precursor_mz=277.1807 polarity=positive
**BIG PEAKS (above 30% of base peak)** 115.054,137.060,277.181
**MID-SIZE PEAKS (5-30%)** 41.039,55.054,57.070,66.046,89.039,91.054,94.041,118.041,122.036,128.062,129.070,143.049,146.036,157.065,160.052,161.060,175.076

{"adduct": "[M+H]+", "candidate_formulas": "C10H24N6OS (+0.7 ppm), C14H25FO4 (-1.0 ppm), C17H24O3 (+3.2 ppm); 4 CHNOPSFCl formulas within 5 ppm", "formula": "C17H24O3", "fragments": "137.060 C8H9O2+; 115.054 C9H7+; 57.070 C4H9+", "class": "Phenylpropanoids and polyketides > Cinnamic acids and derivatives > Hydroxycinnamic acids and derivatives", "smiles": "CCCCCCCC(=O)C=Cc1ccc(O)c(OC)c1", "instrument": "Orbitrap ID-X, MSn scans merged into one pseudo-MS2", "collision_energy": "stepped or merged NCE 20/40/45/60"}
